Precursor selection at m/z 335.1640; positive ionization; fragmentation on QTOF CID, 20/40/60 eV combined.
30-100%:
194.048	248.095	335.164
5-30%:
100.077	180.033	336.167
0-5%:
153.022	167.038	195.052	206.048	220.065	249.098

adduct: [M+H]+
neutral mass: 334.1560
precursor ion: C17H24ClN4O+
fragments: 248.095 C13H15ClN3+; 194.048 C9H9ClN3+; 100.077 C5H10NO+
formula: C17H23ClN4O
rdbe: 8
groups: alcohol, tertiary amine, aniline nitrogen, nitrile, pyridine, piperidine, pyrrolidine
smiles: Cc1nc(N2CCCC(CN3CCC(O)C3)C2)c(Cl)cc1C#N
